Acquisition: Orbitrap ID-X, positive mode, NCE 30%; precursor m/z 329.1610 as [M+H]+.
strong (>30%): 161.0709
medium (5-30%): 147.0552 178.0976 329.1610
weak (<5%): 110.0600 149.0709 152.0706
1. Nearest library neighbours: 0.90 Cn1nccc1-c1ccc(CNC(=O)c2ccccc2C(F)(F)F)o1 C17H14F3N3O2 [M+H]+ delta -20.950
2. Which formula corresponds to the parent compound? C17H20N4O3
3. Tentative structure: Cc1noc(C)c1CCC(=O)NCc1ccc(-c2ccnn2C)o1
